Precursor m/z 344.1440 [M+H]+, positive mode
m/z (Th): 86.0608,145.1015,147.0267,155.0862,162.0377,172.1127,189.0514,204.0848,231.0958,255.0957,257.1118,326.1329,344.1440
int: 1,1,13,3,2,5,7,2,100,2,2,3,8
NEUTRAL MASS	343.1354
CANDIDATE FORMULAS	C10H17F4N7O2 (-3.7 ppm), C18H21N3O2S (+3.7 ppm), C10H20ClF2N7O2 (+9.4 ppm); 56 CHNOPSFCl formulas within 10 ppm
FORMULA	C18H21N3O2S
SMILES	CC(=O)NC(C)C(=O)Nc1nc(-c2ccc3c(c2)CCCC3)cs1
NAME	2-acetamido-N-[4-(5,6,7,8-tetrahydronaphthalen-2-yl)-1,3-thiazol-2-yl]propanamide
INSTRUMENT	Bruker timsTOF Pro 2
COLLISION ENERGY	20/40/60 eV combined
